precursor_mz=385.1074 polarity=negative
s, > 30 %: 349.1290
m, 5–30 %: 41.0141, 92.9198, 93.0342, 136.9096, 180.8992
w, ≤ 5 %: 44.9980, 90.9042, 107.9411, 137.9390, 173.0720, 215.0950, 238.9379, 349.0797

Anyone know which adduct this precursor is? [M+Cl]-
Top-ranked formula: C19H18N4O3
Which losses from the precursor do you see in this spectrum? ClH (hydrogen chloride) to 349.1290
What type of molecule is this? Pyrimidines and pyrimidine derivatives
What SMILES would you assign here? COc1cccc(-c2cc(NCc3ccc4c(c3)OCO4)nc(N)n2)c1
Which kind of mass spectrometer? Orbitrap ID-X, MSn scans merged into one pseudo-MS2
Collision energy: merged NCE 15/20/40/60
